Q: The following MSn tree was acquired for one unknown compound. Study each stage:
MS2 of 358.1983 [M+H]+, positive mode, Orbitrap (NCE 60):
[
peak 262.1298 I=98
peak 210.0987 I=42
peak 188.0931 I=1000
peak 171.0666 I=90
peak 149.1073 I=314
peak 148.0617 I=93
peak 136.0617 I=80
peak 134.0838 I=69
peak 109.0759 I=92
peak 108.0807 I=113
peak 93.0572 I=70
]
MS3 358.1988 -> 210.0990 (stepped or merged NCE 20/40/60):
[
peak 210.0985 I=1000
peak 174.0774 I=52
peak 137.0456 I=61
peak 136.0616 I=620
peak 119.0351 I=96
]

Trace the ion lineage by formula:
C17H24N7O2+ -(C9H12N2)-> C8H12N5O2+
{"formula": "C17H23N7O2", "smiles": "C1(c2c(C)n[nH]c2C)CCCN1c1ncnc2c1ncn2C(CO)CO"}
